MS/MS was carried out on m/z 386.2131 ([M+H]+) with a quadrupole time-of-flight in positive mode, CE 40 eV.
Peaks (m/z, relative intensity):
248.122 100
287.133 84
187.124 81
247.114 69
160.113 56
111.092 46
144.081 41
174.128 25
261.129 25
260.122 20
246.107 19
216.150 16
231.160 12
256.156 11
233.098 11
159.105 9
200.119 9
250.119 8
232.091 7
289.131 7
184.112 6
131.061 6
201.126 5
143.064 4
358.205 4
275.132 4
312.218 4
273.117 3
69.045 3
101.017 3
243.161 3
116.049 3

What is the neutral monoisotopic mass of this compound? 385.2049
Any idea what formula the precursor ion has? C19H28N7S+
Key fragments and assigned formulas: 261.129 C14H19N3S+, 260.122 C14H18N3S+, 248.122 C13H18N3S+, 247.114 C13H17N3S+, 246.107 C13H16N3S+
Which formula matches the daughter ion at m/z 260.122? C14H18N3S+
Which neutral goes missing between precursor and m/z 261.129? C5H9N4
So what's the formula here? C19H27N7S
Total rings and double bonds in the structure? 10
Can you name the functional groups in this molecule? thioether, benzene ring
Suggested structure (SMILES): CCCCn1nnnc1CSc1nnc(-c2ccc(C(C)(C)C)cc2)n1C
